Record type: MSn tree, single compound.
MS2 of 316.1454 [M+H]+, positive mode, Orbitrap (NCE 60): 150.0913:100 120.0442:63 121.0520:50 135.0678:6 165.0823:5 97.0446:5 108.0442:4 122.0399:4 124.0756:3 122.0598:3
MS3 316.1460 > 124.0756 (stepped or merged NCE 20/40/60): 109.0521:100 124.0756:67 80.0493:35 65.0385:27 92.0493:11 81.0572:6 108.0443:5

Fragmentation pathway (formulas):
C17H19FN3O2+ -(C10H9FN2O)-> C7H10NO+
Predicted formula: C17H18FN3O2
Top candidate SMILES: COc1ccccc1NC(C)C(=O)NN=Cc1ccc(F)cc1
What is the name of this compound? N'-(4-fluorobenzylidene)-2-(2-methoxyanilino)propanohydrazide
